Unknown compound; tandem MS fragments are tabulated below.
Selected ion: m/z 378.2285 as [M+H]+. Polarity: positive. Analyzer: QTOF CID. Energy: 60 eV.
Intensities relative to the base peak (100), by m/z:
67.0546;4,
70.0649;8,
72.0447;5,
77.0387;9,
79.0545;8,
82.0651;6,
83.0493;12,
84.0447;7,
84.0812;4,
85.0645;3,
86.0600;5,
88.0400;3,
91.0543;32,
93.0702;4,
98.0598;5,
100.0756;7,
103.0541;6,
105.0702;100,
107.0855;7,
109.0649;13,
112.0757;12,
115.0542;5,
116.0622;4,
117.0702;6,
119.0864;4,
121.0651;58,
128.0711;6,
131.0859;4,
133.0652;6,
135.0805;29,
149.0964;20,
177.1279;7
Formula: C21H31NO5
Smiles: Cc1ccc(C(C)C)c(OC(C)C(=O)N(CCC(=O)O)C2CCOCC2)c1
